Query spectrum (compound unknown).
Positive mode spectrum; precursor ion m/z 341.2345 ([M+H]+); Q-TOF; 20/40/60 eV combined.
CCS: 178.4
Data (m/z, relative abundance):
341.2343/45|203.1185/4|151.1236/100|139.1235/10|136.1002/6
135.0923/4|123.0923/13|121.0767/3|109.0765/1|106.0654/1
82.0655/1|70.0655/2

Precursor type [M+H]+; M(neutral) = 341.2345 - 1.0073 = 340.2272 Da.
Even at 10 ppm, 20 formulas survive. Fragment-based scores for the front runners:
C17H29FN4O2 -0.7 ppm, 97%
C18H33N2O2P -2.2 ppm, 97%
C20H28N4O +2.7 ppm, 100%
C19H33ClN2O -2.7 ppm, 97%
C13H25FN10 +7.2 ppm, 97%
The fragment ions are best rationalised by C20H28N4O (delta +2.7 ppm, RDBE 9).
Fragment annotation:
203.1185 C12H15N2O+, loss of C8H14N2
151.1236 C9H15N2+, loss of C11H14N2O
139.1235 C8H15N2+, loss of C12H14N2O
136.1002 C8H12N2+, loss of C12H17N2O
135.0923 C8H11N2+, loss of C12H18N2O
123.0923 C7H11N2+, loss of C13H18N2O
Substructures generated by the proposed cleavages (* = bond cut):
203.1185 *CNc1ccc2c(c1)CCCN2C(C)=O
151.1236 *Cc1c(CC)nn(C)c1CC
139.1235 *c1c(CC)nn(C)c1CC
136.1002 *c1c(CC)nn(C)c1CC
ID: CCc1nn(C)c(CC)c1CNc1ccc2c(c1)CCCN2C(C)=O  FORMULA: C20H28N4O
